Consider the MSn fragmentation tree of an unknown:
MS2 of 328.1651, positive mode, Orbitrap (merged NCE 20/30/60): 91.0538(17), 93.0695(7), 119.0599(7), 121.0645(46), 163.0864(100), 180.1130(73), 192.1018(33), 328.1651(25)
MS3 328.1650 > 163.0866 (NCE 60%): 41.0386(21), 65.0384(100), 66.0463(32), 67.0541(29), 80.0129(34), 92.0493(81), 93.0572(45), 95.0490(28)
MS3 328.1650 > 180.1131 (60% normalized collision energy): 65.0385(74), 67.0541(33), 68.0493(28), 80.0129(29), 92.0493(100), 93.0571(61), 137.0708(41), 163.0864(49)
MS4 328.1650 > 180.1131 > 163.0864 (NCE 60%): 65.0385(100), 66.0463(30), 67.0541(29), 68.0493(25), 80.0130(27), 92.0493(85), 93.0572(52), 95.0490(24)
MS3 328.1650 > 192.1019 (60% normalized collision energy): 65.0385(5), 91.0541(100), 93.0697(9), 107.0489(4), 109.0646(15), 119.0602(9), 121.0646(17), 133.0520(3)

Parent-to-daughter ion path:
C18H22N3O3+ -(C9H11NO2)-> C9H11N2O+
C18H22N3O3+ -(C9H8O2)-> C9H14N3O+ -(H3N)-> C9H11N2O+
C18H22N3O3+ -(C7H8N2O)-> C11H14NO2+
- Which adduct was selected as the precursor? [M+H]+
- MolecularFormula: C18H21N3O3
- Can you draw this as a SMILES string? COc1ccccc1CC(=O)NCCn1nc(C2CC2)ccc1=O
